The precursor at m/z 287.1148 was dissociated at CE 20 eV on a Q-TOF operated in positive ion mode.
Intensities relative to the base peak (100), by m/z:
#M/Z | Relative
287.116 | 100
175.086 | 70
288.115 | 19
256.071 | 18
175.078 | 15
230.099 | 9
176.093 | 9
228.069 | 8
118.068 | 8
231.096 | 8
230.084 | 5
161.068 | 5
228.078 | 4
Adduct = [M+H]+
Formula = C14H14N4O3
Smiles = CN1C(=O)CC(NC(=O)c2ccon2)C1c1cccnc1
Name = N-[(2S,3R)-1-methyl-5-oxo-2-(pyridin-3-yl)pyrrolidin-3-yl]-1,2-oxazole-3-carboxamide
